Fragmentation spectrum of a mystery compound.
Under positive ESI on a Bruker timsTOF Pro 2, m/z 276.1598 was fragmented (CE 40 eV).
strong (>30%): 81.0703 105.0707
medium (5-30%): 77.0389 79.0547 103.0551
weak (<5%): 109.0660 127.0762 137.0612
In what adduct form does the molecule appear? [M+H]+. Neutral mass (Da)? 275.1521. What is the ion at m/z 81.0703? C6H9+. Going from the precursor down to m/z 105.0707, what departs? C8H13NO3. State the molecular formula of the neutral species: C16H21NO3. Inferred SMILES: O=C(O)C1CCC(C(=O)NCCc2ccccc2)CC1.
